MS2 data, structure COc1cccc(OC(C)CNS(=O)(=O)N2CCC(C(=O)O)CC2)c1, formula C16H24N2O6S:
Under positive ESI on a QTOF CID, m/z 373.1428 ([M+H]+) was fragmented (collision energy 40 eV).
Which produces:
(164.0382 | 100) = C5H10NO3S+; (125.0603 | 46) = C7H9O2+; (82.0661 | 36) = C5H8N+; (203.0856 | 21); (84.0817 | 19) = C5H10N+; (112.0763 | 14) = C6H10NO+; (128.0715 | 11) = C6H10NO2+; (231.0806 | 10) = C9H15N2O3S+; (149.0385 | 7); (130.0870 | 5) = C6H12NO2+; (146.0281 | 4) = C5H8NO2S+; (156.1030 | 4)
CCS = 178.8
